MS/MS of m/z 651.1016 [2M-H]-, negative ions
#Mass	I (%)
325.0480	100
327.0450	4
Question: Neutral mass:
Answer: 326.0548
Question: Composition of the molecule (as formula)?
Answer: C11H13F3N2O4S
Question: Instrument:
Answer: Bruker timsTOF Pro 2
Question: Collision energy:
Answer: 20 eV
Question: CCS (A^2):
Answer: 220.5
